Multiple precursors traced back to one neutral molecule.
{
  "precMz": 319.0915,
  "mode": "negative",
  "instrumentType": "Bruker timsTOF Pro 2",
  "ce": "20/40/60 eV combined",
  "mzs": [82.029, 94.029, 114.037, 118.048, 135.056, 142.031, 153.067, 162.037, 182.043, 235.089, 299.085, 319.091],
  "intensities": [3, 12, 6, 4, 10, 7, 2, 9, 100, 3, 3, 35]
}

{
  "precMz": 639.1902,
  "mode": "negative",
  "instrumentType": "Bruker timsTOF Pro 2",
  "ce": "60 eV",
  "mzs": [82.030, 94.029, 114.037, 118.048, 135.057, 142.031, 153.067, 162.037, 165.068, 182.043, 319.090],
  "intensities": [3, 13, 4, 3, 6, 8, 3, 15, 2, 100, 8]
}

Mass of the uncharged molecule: 320.0988 from 319.0915 as [M-H]-, 320.0987 from 639.1902 as [2M-H]-.
1. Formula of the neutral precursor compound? C13H15F3N2O4
2. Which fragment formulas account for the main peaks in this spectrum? from the [2M-H]- precursor, 182.043 C6H7F3NO2-, 162.037 C6H6F2NO2-, 142.031 C6H5FNO2-, 135.057 C7H7N2O-, 94.029 C5H4NO-
3. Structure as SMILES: Cc1onc(C)c1CC(=O)N1CC(C(=O)O)C(C(F)(F)F)C1
